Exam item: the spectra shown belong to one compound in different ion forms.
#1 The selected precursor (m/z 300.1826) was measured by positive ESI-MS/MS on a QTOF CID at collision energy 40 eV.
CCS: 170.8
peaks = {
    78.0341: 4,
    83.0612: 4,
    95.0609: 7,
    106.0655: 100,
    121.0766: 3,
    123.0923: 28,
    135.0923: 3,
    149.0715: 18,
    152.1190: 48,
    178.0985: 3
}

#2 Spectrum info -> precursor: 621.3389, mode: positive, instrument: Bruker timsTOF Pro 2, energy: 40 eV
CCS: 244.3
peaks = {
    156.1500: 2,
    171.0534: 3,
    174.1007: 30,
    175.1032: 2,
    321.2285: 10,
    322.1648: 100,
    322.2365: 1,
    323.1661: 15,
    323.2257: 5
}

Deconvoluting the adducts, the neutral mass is 299.1753 from 300.1826 as [M+H]+; 299.1748 from 621.3389 as [2M+Na]+.
1. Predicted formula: C16H21N5O
2. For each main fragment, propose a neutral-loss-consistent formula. from the [2M+Na]+ precursor, 322.1648 C16H21N5NaO+, 174.1007 C8H13N3Na+
3. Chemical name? 3-(1-methyl-1H-imidazol-2-yl)-N-[(1S)-1-(pyridin-2-yl)ethyl]pyrrolidine-1-carboxamide
4. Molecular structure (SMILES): CC(NC(=O)N1CCC(c2nccn2C)C1)c1ccccn1
